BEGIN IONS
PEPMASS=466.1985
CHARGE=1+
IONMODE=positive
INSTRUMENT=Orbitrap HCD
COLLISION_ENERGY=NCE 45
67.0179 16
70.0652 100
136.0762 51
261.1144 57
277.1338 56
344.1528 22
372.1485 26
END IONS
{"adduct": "[M+H]+", "formula": "C26H23N7O2", "precursor_ion": "C26H24N7O2+", "fragments": "261.1144 C16H13N4+; 136.0762 C8H10NO+; 70.0652 C4H8N+; 67.0179 C4H3O+", "groups": "amide; benzene ring; pyridine; pyrrolidine; imidazole; alkyne", "smiles": "CC#CC(=O)N1CCCC1c1nc(-c2ccc(C(=O)Nc3ccccn3)cc2)c2c(N)nccn12", "name": "Acalabrutinib"}
